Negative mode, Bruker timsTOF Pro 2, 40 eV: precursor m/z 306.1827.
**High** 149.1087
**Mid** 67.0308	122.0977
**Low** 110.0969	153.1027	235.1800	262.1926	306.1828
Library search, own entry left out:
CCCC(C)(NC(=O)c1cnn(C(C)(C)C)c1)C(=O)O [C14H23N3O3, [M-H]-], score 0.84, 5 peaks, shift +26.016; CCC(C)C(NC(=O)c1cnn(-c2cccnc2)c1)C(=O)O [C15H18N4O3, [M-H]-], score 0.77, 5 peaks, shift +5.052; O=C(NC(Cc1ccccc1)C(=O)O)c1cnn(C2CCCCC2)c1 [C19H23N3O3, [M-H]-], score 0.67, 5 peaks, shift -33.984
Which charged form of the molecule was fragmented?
[M-H]-
Molecular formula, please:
C16H25N3O3
Determine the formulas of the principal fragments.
149.1087 C9H13N2-; 67.0308 C3H3N2-
The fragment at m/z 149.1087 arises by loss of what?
C7H11NO3
Suggested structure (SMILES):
n1cc(C(=O)NC(C(=O)O)C(C)(C)C)cn1C1CCCCC1
